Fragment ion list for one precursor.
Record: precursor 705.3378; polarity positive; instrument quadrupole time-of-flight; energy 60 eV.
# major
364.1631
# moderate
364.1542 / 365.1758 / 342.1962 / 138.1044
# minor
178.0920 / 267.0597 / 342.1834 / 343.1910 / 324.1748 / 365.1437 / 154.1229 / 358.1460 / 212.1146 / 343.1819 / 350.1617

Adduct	[2M+Na]+
Formula	C19H23N3O3
Name	N-(3-cyclopropyl-1-methyl-1H-pyrazol-4-yl)-6-ethoxy-3,4-dihydro-2H-1-benzopyran-3-carboxamide
Smiles	CCOc1ccc2c(c1)CC(C(=O)Nc1cn(C)nc1C1CC1)CO2
